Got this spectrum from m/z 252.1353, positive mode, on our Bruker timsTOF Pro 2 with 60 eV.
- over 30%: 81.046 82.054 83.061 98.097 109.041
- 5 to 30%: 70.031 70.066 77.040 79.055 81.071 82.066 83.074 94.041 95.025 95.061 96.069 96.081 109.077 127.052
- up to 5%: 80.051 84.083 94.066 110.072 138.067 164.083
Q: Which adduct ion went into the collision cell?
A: [M+H]+
Q: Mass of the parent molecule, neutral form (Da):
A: 251.1270
Q: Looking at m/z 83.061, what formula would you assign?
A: C4H7N2+
Q: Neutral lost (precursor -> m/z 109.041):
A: C7H13NO2
Q: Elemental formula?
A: C12H17N3O3
Q: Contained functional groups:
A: carboxylic acid; amide; piperidine; imidazole
Q: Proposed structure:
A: C(=O)(c1cncn1C)N1CCCC(C)C1C(=O)O
Q: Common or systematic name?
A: 3-methyl-1-(1-methyl-1H-imidazole-5-carbonyl)piperidine-2-carboxylic acid
